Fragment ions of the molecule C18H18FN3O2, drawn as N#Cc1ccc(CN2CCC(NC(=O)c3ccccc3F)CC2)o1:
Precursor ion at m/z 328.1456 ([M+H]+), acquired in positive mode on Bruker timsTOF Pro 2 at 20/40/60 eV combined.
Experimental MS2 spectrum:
| Peak m/z | I(rel) | annotation |
| --- | --- | --- |
| 78.0340 | 0.26 | C5H4N+ |
| 82.0652 | 0.07 | C5H8N+ |
| 95.0294 | 0.09 | C6H4F+ |
| 106.0291 | 1.00 | C6H4NO+ |
| 123.0247 | 0.34 | C7H4FO+ |
| 189.1031 | 0.43 |  |
| 206.0979 | 0.04 | C12H13FNO+ |
| 328.1460 | 0.87 | C18H19FN3O2+ |
Collision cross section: 176.7
